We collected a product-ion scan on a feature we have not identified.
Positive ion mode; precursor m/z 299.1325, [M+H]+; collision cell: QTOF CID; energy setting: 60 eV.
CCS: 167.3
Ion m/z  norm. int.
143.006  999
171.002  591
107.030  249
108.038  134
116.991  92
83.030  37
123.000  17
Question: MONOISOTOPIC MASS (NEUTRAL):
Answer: 298.1248
Question: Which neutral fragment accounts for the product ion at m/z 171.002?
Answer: C7H16N2
Question: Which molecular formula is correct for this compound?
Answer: C15H20ClFN2O
Question: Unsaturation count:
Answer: 6
Question: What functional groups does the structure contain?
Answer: amide; primary amine; benzene ring; piperidine; aryl fluoride; aryl chloride
Question: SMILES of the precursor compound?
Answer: c1(F)cc(Cl)c(C(=O)N2CCCC(C(C)N)C2)cc1C
